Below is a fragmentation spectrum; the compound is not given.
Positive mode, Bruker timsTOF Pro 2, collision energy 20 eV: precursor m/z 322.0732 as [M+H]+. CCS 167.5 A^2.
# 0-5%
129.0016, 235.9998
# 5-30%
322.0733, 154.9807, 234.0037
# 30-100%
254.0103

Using [M+H]+, the arithmetic 322.0732 - 1.0073 gives 321.0659 Da for M.
Mass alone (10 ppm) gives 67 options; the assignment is C13H14F3NO3S, error +4.0 ppm, RDBE 6.
Can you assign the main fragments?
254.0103 C8H7F3NO3S+, loss of C5H8
234.0037 C8H6F2NO3S+, loss of C5H9F
154.9807 C6H3O3S+, loss of C7H12F3N
Verdict: O=C(O)c1ccc(C(=O)N(CC2CCC2)CC(F)(F)F)s1 (formula C13H14F3NO3S).
